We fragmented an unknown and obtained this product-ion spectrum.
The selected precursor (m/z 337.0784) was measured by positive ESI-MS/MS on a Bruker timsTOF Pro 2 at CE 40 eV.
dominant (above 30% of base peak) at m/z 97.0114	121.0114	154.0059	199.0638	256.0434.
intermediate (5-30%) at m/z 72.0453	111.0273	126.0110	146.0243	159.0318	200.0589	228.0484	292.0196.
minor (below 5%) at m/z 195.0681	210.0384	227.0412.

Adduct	[M+H]+
Neutral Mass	336.0699
Precursor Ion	C16H18ClN2O2S+
Formula	C16H17ClN2O2S
Rdbe	9
Groups	amide, benzene ring, thiophene, aryl chloride
Smiles	CN(C)C(=O)c1ccc(Cl)c(NC(=O)CCc2ccsc2)c1
